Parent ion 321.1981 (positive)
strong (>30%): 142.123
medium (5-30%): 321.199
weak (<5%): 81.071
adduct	[M+H]+
formula	C18H25FN2O2
smiles	CC(CNC(=O)N1CCOCC2(CCC2)C1)c1ccc(F)cc1
name	N-[2-(4-fluorophenyl)propyl]-6-oxa-9-azaspiro[3.6]decane-9-carboxamide
instrument	Bruker timsTOF Pro 2
collision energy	20 eV
ccs	172.4
